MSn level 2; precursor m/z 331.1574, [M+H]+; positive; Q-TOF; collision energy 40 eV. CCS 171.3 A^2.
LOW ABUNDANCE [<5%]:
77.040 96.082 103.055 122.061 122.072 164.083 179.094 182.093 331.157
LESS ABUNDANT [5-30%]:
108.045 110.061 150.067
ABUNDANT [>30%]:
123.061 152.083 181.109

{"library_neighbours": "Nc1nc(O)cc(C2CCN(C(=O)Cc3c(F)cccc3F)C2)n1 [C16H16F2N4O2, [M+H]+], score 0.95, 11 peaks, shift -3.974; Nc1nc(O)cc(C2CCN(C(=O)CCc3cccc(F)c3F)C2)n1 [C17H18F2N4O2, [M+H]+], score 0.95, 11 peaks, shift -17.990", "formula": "C17H19FN4O2", "fragments": "123.061 C8H8F+", "smiles": "Cc1ccc(F)c(CC(=O)N2CCC(c3cc(O)nc(N)n3)C2)c1"}
